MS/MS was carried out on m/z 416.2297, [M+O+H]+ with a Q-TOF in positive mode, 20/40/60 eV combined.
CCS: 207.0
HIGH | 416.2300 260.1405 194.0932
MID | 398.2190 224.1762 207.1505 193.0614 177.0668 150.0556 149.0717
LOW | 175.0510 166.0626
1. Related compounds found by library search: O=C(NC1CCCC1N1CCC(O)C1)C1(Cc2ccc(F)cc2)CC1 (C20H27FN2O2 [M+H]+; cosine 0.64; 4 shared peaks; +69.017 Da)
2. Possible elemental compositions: C21H29N5O3 (+1.2 ppm), C15H30N9O2P (+3.8 ppm), C18H35F2NO4S (+5.1 ppm), C21H34FNO3S (+7.9 ppm), C26H29N3O (-8.9 ppm); 51 CHNOPSFCl formulas within 10 ppm
3. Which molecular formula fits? C21H29N5O3
4. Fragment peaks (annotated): 260.1405 C14H18N3O2+; 194.0932 C9H12N3O2+; 149.0717 C8H9N2O+
5. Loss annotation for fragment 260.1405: C7H12N2O2
6. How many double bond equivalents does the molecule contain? 10
7. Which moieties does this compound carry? amide; lactam; tertiary amine; pyridine; piperazine
8. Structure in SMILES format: O=C(NC1CCC(N2CCN3C(=O)CCC3C2)C1)c1cc(O)nc2c1CCCN2
